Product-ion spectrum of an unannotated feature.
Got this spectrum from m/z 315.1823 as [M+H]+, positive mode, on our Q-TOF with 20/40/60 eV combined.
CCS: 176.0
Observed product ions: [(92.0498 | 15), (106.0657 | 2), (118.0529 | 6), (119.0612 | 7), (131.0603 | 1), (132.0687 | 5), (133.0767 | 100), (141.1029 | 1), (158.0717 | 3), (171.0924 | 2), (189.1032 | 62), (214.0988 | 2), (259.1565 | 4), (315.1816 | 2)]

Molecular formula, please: C17H22N4O2
2D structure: CC1CN(Cc2noc(C(C)(C)C)n2)c2ccccc2NC1=O
